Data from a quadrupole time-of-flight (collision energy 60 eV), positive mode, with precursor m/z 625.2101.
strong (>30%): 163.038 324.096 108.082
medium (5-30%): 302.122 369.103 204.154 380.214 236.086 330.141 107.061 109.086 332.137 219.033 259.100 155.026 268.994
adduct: [2M+Na]+
fragments: 155.026 C6H7N2OS+; 107.061 C6H7N2+
formula: C12H19N3O4S
rdbe: 5
smiles: Cc1nn(C)c(C)c1S(=O)(=O)N1CC(C)C(C(=O)O)C1
